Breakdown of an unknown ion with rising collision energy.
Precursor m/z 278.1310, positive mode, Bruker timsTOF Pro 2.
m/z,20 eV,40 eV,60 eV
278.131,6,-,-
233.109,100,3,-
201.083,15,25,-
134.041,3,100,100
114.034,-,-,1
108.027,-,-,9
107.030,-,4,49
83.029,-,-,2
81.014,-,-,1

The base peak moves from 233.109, C13H14FN2O+, at the lowest energy to 134.041, C8H5FN+, at the highest.
Ion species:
[M+H]+
Key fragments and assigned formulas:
233.109 C13H14FN2O+, 201.083 C12H10FN2+, 134.041 C8H5FN+, 107.030 C7H4F+
Composition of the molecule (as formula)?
C14H16FN3O2
SMILES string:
COC1CC(C(N)=O)N(Cc2ccc(C#N)cc2F)C1
